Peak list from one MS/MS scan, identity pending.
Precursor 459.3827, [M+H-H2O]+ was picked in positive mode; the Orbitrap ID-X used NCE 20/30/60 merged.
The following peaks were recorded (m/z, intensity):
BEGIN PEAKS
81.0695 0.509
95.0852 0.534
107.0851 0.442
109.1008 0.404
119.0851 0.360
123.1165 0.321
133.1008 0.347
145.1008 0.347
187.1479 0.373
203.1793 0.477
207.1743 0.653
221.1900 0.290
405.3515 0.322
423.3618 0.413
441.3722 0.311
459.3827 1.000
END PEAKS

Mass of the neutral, [M+H-H2O]+ basis: 459.3827 + 17.0033 = 476.3860 Da
5 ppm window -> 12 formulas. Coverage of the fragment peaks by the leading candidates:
C24H53N4O3P +1.0 ppm, 63%
C30H52O4 -1.2 ppm, 88%
C23H49FN6O3 +2.0 ppm, 57%
C23H52N6O2S -2.6 ppm, 57%
C26H48N6O2 +4.4 ppm, 83%
The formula C30H52O4 best accounts for the observed fragments, at -1.2 ppm and RDBE 5.
Formulas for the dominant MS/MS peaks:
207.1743 C14H23O+, loss of C16H28O2
203.1793 C15H23+, loss of C15H28O3
107.0851 C8H11+, loss of C22H40O3
95.0852 C7H11+, loss of C23H40O3
81.0695 C6H9+, loss of C24H42O3
Here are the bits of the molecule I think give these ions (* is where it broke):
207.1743 *C1C(C(C)(O)CCC=C(C)C)CCC1(*)C
107.0851 *C(*)(C)CCC=C(C)C
81.0695 *CCC=C(C)C
Natural-product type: Terpenoids; Triterpenoids; Dammarane and Protostane triterpenoids
Name: Protopanaxatriol; Formula: C30H52O4; SMILES: CC(C)=CCCC(C)(O)C1CCC2(C)C1C(O)CC1C3(C)CCC(O)C(C)(C)C3C(O)CC12C
